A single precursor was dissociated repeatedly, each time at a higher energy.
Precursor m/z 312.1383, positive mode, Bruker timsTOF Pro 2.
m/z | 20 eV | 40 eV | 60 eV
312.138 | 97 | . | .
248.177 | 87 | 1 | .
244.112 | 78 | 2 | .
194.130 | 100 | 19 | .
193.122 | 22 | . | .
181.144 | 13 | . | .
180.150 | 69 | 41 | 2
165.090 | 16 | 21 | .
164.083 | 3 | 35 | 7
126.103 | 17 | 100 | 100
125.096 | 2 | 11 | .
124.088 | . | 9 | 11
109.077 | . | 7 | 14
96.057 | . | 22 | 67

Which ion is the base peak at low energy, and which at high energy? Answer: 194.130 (C10H16N3O+) and 126.103 (C6H12N3+), respectively.
{"adduct": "[M+H]+", "formula": "C14H21N3O3S", "smiles": "C=CCCS(=O)(=O)N1CCCC(c2noc(C3CC3)n2)C1"}
